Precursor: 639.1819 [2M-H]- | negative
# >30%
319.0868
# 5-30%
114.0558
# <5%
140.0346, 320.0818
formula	C14H16N4O3S
rdbe	9
smiles	c1cnn(Cc2cccs2)c1NC(=O)NC1CC(C(=O)O)C1
instrument	Bruker timsTOF Pro 2
collision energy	20 eV
ccs	256.3
